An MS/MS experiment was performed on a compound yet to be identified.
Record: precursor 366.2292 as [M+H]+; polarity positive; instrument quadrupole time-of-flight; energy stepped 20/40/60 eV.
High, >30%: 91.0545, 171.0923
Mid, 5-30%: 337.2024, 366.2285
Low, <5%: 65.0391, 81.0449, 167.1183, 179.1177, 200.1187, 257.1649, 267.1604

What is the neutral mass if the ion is [M+H]+? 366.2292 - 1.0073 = 365.2219 Da.
24 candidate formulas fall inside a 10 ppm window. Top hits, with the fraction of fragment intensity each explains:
C21H27N5O +1.0 ppm, 100%
C18H28FN5O2 -2.1 ppm, 99%
C19H32N3O2P -3.5 ppm, 100%
C18H31N5OS -8.2 ppm, 99%
Tie-break: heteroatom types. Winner C21H27N5O (+1.0 ppm, RDBE 11); runner-up C19H32N3O2P needs more element kinds.
Annotated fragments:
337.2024 C20H25N4O+, loss of CH3N
171.0923 C11H11N2+, loss of C10H17N3O
167.1183 C9H15N2O+, loss of C12H13N3
91.0545 C7H7+, loss of C14H21N5O; benzyl/tropylium
Fragments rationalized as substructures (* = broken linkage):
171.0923 *Cc1cnn(Cc2ccccc2)c1
167.1183 *C1CCOC1c1ccnn1CC
91.0545 *Cc1ccccc1
The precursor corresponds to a C21H27N5O species with structure CCn1nccc1C1OCCC1CNCc1cnn(Cc2ccccc2)c1.
Configuration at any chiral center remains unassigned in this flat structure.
